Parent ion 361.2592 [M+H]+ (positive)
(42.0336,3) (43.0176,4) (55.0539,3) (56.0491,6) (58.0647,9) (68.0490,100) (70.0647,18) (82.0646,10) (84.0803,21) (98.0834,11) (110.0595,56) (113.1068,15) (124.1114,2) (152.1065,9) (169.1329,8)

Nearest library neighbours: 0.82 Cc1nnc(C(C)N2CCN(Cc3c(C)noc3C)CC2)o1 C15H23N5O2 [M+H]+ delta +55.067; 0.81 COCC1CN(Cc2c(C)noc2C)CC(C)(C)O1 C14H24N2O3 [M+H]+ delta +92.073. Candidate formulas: C10H30F2N10O2 (-0.6 ppm), C20H32N4O2 (-1.7 ppm), C19H36O6 (+2.0 ppm); 9 CHNOPSFCl formulas within 5 ppm. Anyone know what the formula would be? C20H32N4O2. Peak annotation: 113.1068 C6H13N2+; 110.0595 C6H8NO+; 84.0803 C5H10N+; 70.0647 C4H8N+; 68.0490 C4H6N+. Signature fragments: 84.0803 = tetrahydropyridinium (piperidine type). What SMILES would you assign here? Cc1noc(C)c1CN1CCC(OCC#CCN2CCN(C)CC2)CC1. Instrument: Orbitrap ID-X. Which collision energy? NCE 60%.
